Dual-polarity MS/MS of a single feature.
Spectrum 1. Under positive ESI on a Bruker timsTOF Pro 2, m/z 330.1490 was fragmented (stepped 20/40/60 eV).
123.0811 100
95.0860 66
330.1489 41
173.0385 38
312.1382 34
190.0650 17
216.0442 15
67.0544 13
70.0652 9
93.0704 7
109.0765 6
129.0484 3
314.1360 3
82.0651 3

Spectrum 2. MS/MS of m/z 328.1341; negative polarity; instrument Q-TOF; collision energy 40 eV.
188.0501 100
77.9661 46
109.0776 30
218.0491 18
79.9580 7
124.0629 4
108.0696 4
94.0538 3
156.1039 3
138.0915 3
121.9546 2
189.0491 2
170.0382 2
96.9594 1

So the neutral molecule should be 329.1417 from 330.1490 as [M+H]+; 329.1414 from 328.1341 as [M-H]-.
Formula: C14H23N3O4S
Fragments: from the [M+H]+ precursor, 312.1382 C14H22N3O3S+; 216.0442 C7H10N3O3S+; 123.0811 C8H11O+; 95.0860 C7H11+; 67.0544 C5H7+
Smiles: CC(C)c1nc(S(=O)(=O)NC2CCCCCC2C(=O)O)c[nH]1
